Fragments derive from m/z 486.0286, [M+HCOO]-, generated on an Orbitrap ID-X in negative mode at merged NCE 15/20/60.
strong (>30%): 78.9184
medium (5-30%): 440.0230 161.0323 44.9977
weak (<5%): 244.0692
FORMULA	C18H15BrF3N3O2
FRAGMENTS	440.0230 C18H14BrF3N3O2-, 78.9184 Br-
SMILES	O=C(Cc1ccccc1Br)N1CCN(c2ccnc(C(F)(F)F)c2)C(=O)C1
NAME	4-[2-(2-Bromophenyl)acetyl]-1-[2-(trifluoromethyl)pyridin-4-yl]piperazin-2-one
